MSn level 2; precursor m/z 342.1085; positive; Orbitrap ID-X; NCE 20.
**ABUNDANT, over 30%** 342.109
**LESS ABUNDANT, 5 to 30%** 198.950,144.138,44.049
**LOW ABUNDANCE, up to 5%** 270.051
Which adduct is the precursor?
[M+H]+
Which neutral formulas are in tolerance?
C15H17F2N3O2S (+0.8 ppm), C9H20Cl2F3N5O (+4.5 ppm), C14H22ClF2NO2S (-4.6 ppm), C10H17F6N3OS (+4.6 ppm); 40 CHNOPSFCl formulas within 5 ppm
Neutral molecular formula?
C15H17F2N3O2S
Proposed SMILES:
CN(CC1(C)COC1)C(=O)Nc1cccc2nc(C(F)F)sc12
Common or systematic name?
1-[2-(difluoromethyl)-1,3-benzothiazol-7-yl]-3-methyl-3-[(3-methyloxetan-3-yl)methyl]urea
